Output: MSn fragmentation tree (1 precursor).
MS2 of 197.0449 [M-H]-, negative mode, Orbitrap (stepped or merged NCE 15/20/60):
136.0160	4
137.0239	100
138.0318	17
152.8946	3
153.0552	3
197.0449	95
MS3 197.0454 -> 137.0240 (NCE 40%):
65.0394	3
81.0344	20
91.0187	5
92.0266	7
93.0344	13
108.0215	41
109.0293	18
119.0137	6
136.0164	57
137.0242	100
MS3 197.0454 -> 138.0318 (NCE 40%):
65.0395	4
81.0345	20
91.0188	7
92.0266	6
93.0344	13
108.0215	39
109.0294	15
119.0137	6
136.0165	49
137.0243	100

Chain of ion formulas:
C9H9O5- -(C2H4O2)-> C7H5O3-
C9H9O5- -(C2H3O2)-> C7H6O3-
- Which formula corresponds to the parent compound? C9H10O5
- Class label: Methoxyphenols
- Structural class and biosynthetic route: Shikimates and Phenylpropanoids / Phenylpropanoids (C6-C3) / Cinnamic acids and derivatives
- Name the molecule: Vanillylmandelic acid
- Write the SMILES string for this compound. COc1cc(C(O)C(=O)O)ccc1O
- Typical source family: Hominidae
